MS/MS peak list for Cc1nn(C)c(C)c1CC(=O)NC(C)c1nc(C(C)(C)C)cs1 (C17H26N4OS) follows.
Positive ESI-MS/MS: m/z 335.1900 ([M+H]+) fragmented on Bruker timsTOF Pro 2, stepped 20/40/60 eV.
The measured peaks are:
strong (>30%): 123.092 [C7H11N2+] 168.085 [C9H14NS+] 335.191 [C17H27N4OS+]
medium (5-30%): 138.038 [C7H8NS+] 152.053 [C8H10NS+] 153.061 [C8H11NS+]
weak (<5%): 112.022 [C5H6NS+] 151.087 [C8H11N2O+]
